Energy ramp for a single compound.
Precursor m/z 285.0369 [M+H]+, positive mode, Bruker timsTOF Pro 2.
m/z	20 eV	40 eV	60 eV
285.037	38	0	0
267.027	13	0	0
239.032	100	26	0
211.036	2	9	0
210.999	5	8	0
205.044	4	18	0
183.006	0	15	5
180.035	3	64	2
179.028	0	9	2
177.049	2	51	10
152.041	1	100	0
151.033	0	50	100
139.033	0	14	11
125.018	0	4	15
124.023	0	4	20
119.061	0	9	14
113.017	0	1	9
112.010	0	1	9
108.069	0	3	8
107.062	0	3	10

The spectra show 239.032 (C10H11N2OS2+) as the strongest signal at low energy, with 151.033 (C7H7N2S+) taking its place at high energy.
Which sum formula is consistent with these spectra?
C11H12N2O3S2
Structure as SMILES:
Cc1csc2nc(CSC(C)C(=O)O)cc(=O)n12
Proper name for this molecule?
2-[({3-methyl-5-oxo-5H-[1,3]thiazolo[3,2-a]pyrimidin-7-yl}methyl)sulfanyl]propanoic acid
